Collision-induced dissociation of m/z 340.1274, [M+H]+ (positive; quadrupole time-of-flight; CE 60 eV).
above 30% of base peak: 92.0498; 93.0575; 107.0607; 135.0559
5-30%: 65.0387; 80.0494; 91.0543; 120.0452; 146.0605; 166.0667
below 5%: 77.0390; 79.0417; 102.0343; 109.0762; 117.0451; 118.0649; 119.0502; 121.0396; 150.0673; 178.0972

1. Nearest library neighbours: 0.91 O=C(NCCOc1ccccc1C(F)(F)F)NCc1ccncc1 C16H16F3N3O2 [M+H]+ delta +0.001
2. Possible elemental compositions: C16H16F3N3O2 (+2.0 ppm), C10H19ClFN7O3 (-6.1 ppm), C13H17N5O6 (+6.6 ppm); 64 CHNOPSFCl formulas within 10 ppm
3. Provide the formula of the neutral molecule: C16H16F3N3O2
4. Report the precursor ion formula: C16H17F3N3O2+
5. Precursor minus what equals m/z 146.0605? C7H9F3N2O
6. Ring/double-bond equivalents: 9
7. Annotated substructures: urea, benzene ring, pyridine, trifluoromethyl
8. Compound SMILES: O=C(NCCOc1ccccc1C(F)(F)F)NCc1cccnc1
9. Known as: 1-[(pyridin-3-yl)methyl]-3-{2-[2-(trifluoromethyl)phenoxy]ethyl}urea
